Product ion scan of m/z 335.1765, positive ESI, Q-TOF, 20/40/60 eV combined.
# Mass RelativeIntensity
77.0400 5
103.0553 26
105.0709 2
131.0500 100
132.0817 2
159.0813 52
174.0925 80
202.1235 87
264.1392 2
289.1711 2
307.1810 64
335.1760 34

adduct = [M+H]+
candidate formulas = C13H24ClFN6O (+2.4 ppm), C21H22N2O2 (+3.3 ppm), C10H24F2N4O6 (+8.5 ppm), C15H27ClN2O4 (+9.8 ppm); 38 CHNOPSFCl formulas within 10 ppm
formula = C21H22N2O2
fragments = 307.1810 C20H23N2O+; 202.1235 C13H16NO+; 174.0925 C11H12NO+; 159.0813 C11H11O+; 131.0500 C9H7O+; 103.0553 C8H7+; 77.0400 C6H5+
diagnostic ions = 77.0400 = phenyl
groups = amide; lactam; benzene ring; piperazine
smiles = O=C1NCCN(C(=O)c2ccc(C3CCC3)cc2)C1c1ccccc1
name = 4-(4-cyclobutylbenzoyl)-3-phenylpiperazin-2-one
